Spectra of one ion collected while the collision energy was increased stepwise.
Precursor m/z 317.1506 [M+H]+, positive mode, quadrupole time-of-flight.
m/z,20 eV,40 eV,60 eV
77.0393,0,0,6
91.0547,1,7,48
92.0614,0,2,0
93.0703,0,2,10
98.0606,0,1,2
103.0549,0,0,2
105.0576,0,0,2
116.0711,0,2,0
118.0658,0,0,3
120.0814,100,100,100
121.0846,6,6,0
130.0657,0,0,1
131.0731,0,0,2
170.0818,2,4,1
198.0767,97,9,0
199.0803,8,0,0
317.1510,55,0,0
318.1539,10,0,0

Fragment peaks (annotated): 198.0767 C9H12NO4+, 120.0814 C8H10N+, 93.0703 C7H9+, 91.0547 C7H7+
Which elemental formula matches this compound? C17H20N2O4
What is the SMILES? Cc1ccc(N2CC(C(=O)N3CCC(C(=O)O)C3)CC2=O)cc1
